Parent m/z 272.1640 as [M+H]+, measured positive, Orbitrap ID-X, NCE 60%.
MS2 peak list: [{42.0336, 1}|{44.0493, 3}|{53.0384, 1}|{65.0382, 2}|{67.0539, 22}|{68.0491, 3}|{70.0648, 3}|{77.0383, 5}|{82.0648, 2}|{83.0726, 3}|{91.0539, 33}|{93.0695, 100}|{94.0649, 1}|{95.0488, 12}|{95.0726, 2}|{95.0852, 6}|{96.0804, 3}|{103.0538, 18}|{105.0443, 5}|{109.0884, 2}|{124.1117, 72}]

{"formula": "C17H21NO2", "fragments": "124.1117 C8H14N+, 103.0538 C8H7+, 93.0695 C7H9+, 91.0539 C7H7+, 67.0539 C5H7+", "class": "Alkaloids and derivatives / Tropane alkaloids", "name": "Atropamine (Apoatropin)", "smiles": "O(C(=O)C(=C)c1ccccc1)C1CC2CCC(C1)N2C", "main_family": "Solanaceae"}
